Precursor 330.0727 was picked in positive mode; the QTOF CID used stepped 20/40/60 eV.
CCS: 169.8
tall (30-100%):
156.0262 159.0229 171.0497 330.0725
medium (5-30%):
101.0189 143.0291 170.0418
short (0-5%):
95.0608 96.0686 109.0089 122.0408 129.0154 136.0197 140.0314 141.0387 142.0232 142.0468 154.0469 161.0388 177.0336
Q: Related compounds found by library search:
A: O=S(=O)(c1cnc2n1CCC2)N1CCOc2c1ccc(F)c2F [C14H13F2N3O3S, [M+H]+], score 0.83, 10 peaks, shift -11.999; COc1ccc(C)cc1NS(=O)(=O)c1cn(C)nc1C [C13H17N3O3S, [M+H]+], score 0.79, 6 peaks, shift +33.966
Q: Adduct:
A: [M+H]+
Q: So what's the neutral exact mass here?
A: 329.0646
Q: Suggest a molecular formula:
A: C13H13F2N3O3S
Q: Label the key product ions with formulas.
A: 170.0418 C8H6F2NO+; 156.0262 C7H4F2NO+; 101.0189 C5H3F2+; 96.0686 C5H8N2+; 95.0608 C5H7N2+
Q: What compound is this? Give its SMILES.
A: Cc1nc(S(=O)(=O)N2CCOc3c(F)ccc(F)c32)cn1C
Q: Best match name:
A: 4-[(1,2-dimethyl-1H-imidazol-4-yl)sulfonyl]-5,8-difluoro-3,4-dihydro-2H-1,4-benzoxazine
